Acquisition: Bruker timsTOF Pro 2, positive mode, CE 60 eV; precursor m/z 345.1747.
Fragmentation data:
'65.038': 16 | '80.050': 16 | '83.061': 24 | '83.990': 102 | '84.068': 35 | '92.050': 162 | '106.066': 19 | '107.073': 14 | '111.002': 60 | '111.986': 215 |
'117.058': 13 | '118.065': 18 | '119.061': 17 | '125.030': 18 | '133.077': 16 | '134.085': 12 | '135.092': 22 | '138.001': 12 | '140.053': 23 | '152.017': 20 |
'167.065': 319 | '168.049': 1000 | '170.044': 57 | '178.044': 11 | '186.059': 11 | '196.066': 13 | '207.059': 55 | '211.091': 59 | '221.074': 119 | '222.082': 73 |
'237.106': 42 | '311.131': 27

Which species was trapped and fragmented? [M+H]+
Based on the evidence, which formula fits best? C18H24N4OS
Suggested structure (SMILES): CC(C)(C)c1nc(C(=O)N2CCN(Cc3ccccn3)CC2)cs1
